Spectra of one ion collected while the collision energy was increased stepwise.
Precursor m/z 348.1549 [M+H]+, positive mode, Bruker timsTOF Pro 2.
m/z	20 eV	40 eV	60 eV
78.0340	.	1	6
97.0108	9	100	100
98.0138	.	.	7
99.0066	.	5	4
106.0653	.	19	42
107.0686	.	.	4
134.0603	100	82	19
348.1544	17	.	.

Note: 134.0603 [C8H8NO+] is the top peak at low CE, replaced by 97.0108 [C5H5S+] once the energy is high.
fragments	134.0603 C8H8NO+; 106.0653 C7H8N+; 97.0108 C5H5S+
formula	C18H22FN3OS
smiles	O=C(CCc1ccccn1)NCC1CC(F)CN1Cc1cccs1
